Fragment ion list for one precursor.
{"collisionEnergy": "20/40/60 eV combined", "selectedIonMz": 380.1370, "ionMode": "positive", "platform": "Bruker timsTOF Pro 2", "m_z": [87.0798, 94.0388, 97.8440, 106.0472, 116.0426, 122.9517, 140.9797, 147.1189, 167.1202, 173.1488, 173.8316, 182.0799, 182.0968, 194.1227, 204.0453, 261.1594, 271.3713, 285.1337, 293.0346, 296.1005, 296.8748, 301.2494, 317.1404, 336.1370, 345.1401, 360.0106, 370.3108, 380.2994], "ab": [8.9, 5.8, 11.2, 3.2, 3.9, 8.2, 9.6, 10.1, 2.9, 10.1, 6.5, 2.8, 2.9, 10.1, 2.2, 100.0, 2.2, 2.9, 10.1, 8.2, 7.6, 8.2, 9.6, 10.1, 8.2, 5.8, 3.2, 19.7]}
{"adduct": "[M+H]+", "neutral_mass": "379.1299", "precursor_ion": "C18H23ClN3O4+", "fragments": "296.1005 C16H14N3O3+; 94.0388 C4H4N3+; 87.0798 C5H11O+", "formula": "C18H22ClN3O4", "rdbe": "9", "groups": "amide, methoxy, benzene ring, pyrrolidine, aryl chloride", "smiles": "O=C(c1cc(Cl)ccc1OCCC)N1CC(OC)CC1c1nc(C)no1", "name": "5-[(2R,4S)-1-(5-chloro-2-propoxybenzoyl)-4-methoxypyrrolidin-2-yl]-3-methyl-1,2,4-oxadiazole"}
